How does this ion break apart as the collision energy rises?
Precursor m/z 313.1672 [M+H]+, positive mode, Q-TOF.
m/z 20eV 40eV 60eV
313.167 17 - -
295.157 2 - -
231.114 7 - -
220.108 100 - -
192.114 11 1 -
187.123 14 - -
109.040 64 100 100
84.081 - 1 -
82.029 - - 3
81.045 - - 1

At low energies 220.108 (C11H14N3O2+) dominates the spectrum; 109.040 (C5H5N2O+) does so at high energies.
Molecular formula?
C17H20N4O2
Putative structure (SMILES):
Cn1cc(C(=O)N2CCCC(C(=O)Nc3ccccc3)C2)cn1
